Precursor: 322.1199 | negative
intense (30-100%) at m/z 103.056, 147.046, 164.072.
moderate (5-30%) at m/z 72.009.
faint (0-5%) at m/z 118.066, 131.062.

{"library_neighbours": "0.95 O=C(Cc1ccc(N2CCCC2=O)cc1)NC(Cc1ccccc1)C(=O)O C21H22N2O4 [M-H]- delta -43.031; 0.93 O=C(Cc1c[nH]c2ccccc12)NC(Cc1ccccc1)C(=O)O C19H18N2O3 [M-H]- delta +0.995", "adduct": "[M-H]-", "candidate_formulas": "C18H17N3O3 (+0.6 ppm), C13H20F3N3OS (-2.3 ppm), C12H19F2N3O5 (-6.5 ppm); 43 CHNOPSFCl formulas within 10 ppm", "formula": "C18H17N3O3", "groups": "carboxylic acid, amide, benzene ring, pyridine, imidazole", "smiles": "O=C(Cc1cn2ccccc2n1)NC(Cc1ccccc1)C(=O)O", "name": "(2R)-2-(2-{imidazo[1,2-a]pyridin-2-yl}acetamido)-3-phenylpropanoic acid", "instrument": "Bruker timsTOF Pro 2", "collision_energy": "40 eV", "ccs": "178.6"}
